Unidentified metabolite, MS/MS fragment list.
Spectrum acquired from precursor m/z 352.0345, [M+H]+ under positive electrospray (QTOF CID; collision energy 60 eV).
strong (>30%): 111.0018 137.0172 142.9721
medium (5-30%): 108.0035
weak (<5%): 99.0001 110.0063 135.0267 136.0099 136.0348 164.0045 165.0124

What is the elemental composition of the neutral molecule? C15H14ClN3OS2
Structure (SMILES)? O=C(Cc1cn2ccsc2n1)NCCSc1ccc(Cl)cc1
